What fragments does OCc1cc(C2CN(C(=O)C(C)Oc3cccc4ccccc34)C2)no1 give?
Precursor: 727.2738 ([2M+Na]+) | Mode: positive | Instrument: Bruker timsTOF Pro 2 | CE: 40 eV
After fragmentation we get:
375.132; 1000 | 231.076; 21 | 221.057; 23 | 177.064; 153
CCS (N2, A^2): 262.4
